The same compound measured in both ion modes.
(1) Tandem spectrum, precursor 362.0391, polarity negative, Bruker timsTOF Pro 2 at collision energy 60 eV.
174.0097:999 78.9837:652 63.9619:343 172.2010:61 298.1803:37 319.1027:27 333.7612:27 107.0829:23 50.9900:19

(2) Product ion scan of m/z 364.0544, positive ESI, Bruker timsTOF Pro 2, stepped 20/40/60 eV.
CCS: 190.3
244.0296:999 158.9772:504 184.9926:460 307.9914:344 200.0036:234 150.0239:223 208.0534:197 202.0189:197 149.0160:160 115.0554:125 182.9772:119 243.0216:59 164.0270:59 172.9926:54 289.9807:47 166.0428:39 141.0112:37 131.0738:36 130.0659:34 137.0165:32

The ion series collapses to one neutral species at 363.0464 from 362.0391 as [M-H]-, 363.0471 from 364.0544 as [M+H]+.
{"formula": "C15H19Cl2NO3S", "fragments": "from the [M+H]+ precursor, 307.9914 C11H12Cl2NO3S+; 244.0296 C11H12Cl2NO+; 200.0036 C9H8Cl2N+; 184.9926 C9H7Cl2+; 158.9772 C7H5Cl2+", "smiles": "c1(Cl)cc(Cl)ccc1C1CC1NC(=O)CS(=O)(=O)C(C)(C)C"}
